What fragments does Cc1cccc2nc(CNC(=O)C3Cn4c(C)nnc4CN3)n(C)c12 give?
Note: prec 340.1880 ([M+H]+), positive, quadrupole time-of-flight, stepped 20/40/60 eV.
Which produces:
HIGH (> 30 %): 159.092 [C10H11N2+]	340.188 [C17H22N7O+]
MID (5–30 %): 84.056 [C3H6N3+]	96.056 [C4H6N3+]	137.082 [C6H9N4+]	147.092 [C9H11N2+]	161.107 [C10H13N2+]	174.103 [C10H12N3+]	176.119 [C10H14N3+]	200.119 [C12H14N3+]	202.097 [C11H12N3O+]	257.140 [C14H17N4O+]
LOW (≤ 5 %): 106.065	144.068 [C9H8N2+]	145.076 [C9H9N2+]	194.105 [C8H12N5O+]
